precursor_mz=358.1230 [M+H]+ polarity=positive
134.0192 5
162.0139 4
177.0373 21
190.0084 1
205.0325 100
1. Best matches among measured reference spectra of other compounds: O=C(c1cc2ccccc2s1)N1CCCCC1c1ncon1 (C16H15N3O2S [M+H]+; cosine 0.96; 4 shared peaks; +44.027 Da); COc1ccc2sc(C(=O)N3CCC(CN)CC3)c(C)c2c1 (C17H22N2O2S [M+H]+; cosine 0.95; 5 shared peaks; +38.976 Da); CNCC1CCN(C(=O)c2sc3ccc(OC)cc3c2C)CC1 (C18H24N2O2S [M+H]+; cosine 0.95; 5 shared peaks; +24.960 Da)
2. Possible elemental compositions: C13H22F3N3OS2 (+0.2 ppm), C11H19N9OS2 (+0.9 ppm), C18H19N3O3S (+2.8 ppm), C11H19F3N5O3P (-5.7 ppm), C14H23Cl2F2N3O (-8.1 ppm); 86 CHNOPSFCl formulas within 10 ppm
3. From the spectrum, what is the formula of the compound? C18H19N3O3S
4. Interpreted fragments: 205.0325 C11H9O2S+; 177.0373 C10H9OS+; 134.0192 C8H6S+
5. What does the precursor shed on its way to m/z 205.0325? C7H11N3O
6. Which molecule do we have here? 1-(5-methoxy-3-methyl-1-benzothiophene-2-carbonyl)-2-(1,2,4-oxadiazol-3-yl)piperidine
7. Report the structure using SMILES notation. Cc1c(C(=O)N2CCCCC2c2ncon2)sc2ccc(OC)cc12
8. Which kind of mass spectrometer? Bruker timsTOF Pro 2
9. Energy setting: 40 eV
10. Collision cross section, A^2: 182.7
